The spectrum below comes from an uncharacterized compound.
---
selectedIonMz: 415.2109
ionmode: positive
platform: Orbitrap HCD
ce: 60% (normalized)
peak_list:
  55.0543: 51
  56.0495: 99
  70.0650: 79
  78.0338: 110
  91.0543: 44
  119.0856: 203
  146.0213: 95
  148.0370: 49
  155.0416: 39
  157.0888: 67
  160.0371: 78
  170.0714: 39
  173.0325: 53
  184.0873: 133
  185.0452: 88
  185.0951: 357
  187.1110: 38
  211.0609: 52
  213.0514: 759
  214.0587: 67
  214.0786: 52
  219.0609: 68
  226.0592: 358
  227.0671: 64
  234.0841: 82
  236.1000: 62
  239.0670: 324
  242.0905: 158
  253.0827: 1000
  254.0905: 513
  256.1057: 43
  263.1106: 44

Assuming [M+H]+, subtracting the adduct gives 415.2109 - 1.0073 = 414.2036 Da for the neutral.
Within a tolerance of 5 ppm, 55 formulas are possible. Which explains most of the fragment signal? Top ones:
C18H23FN10O -1.0 ppm, 99%
C23H25F3N4 +1.2 ppm, 100%
C21H22N10 +1.8 ppm, 94%
C17H27FN6O5 +2.2 ppm, 93%
The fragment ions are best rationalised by C23H25F3N4 (delta +1.2 ppm, RDBE 12).
Key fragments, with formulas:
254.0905 C12H11F3N3+, loss of C11H15N
242.0905 C11H11F3N3+, loss of C12H15N
234.0841 C12H10F2N3+, loss of C11H16FN
226.0592 C10H7F3N3+, loss of C13H19N
185.0951 C11H11N3+, loss of C12H15F3N
184.0873 C11H10N3+, loss of C12H16F3N
119.0856 C9H11+, loss of C14H15F3N4
70.0650 C4H8N+, loss of C19H18F3N3
56.0495 C3H6N+, loss of C20H20F3N3
Candidate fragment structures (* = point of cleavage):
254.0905 *Cc1ccn2c(CC3CC3)nnc2c1C(F)(F)F
242.0905 *c1ccn2c(CC3CC3)nnc2c1C(F)(F)F
185.0951 *Cc1ccn2c(CC3CC3)nnc2c1*
184.0873 *Cc1ccn2c(CC3CC3)nnc2c1*
Best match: c1cn2c(CC3CC3)nnc2c(C(F)(F)F)c1CN1CCC(c2ccccc2)CC1 [C23H25F3N4]
